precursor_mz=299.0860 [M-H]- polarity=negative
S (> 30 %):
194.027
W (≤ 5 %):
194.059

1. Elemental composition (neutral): C16H16N2O2S
2. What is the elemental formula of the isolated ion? C16H15N2O2S-
3. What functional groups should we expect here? amide, lactam, benzene ring, thiophene
4. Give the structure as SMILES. O=C(NCc1cccs1)C1CC(=O)N(c2ccccc2)C1
5. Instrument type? Orbitrap ID-X
6. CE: NCE 20%
